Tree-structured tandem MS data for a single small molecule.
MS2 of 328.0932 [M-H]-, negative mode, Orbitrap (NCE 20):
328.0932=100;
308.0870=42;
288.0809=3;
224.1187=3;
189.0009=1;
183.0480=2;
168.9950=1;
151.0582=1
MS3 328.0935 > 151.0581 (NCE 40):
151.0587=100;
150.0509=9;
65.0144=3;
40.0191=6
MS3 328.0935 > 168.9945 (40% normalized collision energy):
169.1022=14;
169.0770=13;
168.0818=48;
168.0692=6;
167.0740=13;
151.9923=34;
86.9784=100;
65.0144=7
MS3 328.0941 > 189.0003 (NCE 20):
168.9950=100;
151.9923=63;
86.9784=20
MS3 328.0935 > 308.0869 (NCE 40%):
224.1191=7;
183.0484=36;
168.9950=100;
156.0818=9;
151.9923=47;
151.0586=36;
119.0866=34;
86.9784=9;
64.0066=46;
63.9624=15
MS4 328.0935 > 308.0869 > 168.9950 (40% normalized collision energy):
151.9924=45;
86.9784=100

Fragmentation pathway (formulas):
C14H16F2N3O2S- -(C9H13F2)-> C5H3N3O2S-
C14H16F2N3O2S- -(FH)-> C14H15FN3O2S- -(C9H12F)-> C5H3N3O2S-
Molecular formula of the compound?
C14H17F2N3O2S
Q: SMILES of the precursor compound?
C(F)(F)c1n[nH]c(C)c1NS(=O)(=O)c1c(C)cc(C)cc1C
